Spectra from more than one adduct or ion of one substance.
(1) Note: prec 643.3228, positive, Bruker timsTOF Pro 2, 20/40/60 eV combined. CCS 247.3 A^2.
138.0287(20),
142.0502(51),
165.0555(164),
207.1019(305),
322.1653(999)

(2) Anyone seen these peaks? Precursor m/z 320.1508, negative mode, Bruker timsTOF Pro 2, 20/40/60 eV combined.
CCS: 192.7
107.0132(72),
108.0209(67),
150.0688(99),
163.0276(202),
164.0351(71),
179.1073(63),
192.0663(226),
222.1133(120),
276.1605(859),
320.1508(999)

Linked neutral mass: 321.1578 from 643.3228 as [2M+H]+, 321.1581 from 320.1508 as [M-H]-
Formula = C17H23NO5
Fragments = from the [2M+H]+ precursor, 322.1653 C17H24NO5+; 207.1019 C12H15O3+; 165.0555 C9H9O3+; 142.0502 C6H8NO3+
Smiles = CCCOc1ccc(C(=O)N2CCC(C(=O)O)C2)cc1OCC
